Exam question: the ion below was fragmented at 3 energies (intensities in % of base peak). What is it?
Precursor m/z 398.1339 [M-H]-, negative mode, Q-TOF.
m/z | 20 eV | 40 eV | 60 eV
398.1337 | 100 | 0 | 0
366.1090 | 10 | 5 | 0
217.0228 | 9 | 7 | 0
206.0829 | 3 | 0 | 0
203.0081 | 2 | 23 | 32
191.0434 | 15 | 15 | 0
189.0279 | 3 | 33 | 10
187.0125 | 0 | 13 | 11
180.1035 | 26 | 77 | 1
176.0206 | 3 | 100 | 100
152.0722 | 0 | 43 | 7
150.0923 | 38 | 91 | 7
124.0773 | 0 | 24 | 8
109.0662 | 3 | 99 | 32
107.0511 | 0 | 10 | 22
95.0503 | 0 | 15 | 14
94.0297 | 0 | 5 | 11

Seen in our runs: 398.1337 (C18H19F3N3O4-) tops the low-energy scan, 176.0206 (C6H3F3N2O-) tops the high-energy scan.
Q: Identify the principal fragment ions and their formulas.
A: 203.0081 C7H2F3N2O2-; 191.0434 C7H6F3N2O-; 189.0279 C7H4F3N2O-; 187.0125 C7H2F3N2O-; 180.1035 C10H14NO2-; 176.0206 C6H3F3N2O-; 152.0722 C8H10NO2-; 150.0923 C9H12NO-
Q: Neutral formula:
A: C18H20F3N3O4
Q: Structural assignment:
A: FC(F)(F)c1cc(OC)c(NC(=O)N2CCOCC2c2ccc(CC)o2)cn1
